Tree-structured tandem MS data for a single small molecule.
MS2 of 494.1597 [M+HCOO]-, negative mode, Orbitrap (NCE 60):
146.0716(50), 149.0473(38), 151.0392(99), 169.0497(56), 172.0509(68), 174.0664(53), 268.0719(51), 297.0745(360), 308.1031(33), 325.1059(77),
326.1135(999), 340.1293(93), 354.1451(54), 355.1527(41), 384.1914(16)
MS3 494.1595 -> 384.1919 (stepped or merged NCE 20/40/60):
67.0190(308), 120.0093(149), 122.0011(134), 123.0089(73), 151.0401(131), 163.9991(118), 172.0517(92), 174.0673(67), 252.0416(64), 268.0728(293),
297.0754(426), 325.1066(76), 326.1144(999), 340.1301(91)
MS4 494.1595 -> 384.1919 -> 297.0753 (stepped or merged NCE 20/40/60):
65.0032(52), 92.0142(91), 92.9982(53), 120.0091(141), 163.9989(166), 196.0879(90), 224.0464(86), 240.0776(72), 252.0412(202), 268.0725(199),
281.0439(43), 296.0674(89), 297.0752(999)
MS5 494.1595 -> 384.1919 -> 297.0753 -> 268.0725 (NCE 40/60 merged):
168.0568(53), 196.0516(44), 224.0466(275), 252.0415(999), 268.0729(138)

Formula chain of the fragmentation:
C22H28N3O8S- -(CH2O4S)-> C21H26N3O4-
Question: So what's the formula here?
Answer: C21H27N3O6S
Question: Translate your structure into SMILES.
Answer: CCOc1cc(C(=O)Nc2ccc3c(c2)N(C)S(=O)(=O)N3C)cc(OCC)c1OCC
